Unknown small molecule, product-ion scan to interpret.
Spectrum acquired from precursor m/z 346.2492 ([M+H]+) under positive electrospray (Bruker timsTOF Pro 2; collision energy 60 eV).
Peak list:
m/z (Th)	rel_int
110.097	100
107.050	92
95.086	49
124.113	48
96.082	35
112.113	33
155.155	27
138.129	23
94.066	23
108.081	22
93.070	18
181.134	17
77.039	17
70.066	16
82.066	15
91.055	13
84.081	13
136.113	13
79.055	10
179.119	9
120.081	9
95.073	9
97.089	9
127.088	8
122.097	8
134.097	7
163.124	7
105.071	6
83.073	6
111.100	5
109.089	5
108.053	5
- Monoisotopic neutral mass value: 345.2416
- State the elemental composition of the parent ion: C20H32N3O2+
- Annotated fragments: 110.097 C7H12N+; 107.050 C7H7O+; 95.086 C7H11+
- m/z 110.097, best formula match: C7H12N+
- For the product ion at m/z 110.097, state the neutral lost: C13H20N2O2
- Peaks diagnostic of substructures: 107.050 = hydroxybenzyl
- Formula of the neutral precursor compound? C20H31N3O2
- Anyone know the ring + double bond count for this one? 7
- Moieties: phenol, tertiary amine, urea, benzene ring, piperidine
- 2D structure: CC(CCc1ccc(O)cc1)NC(=O)N1CCCC2CN(C)CCC21
